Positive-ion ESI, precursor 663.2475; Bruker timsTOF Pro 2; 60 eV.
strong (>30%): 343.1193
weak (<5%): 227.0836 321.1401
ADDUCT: [2M+Na]+
NEUTRAL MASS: 320.1292
FORMULA: C17H21ClN2O2
SMILES: O=C1CCCC(CC(=O)N2CC(Cc3ccccc3Cl)C2)N1
